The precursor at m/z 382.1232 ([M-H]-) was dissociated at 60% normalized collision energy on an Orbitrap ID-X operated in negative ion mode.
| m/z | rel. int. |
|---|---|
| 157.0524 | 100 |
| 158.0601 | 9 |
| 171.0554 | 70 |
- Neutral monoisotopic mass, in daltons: 383.1304
- From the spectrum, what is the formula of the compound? C20H21N3O3S
- Structural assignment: O=c1ccc(-c2ccccc2)nn1CCNS(=O)(=O)CCc1ccccc1
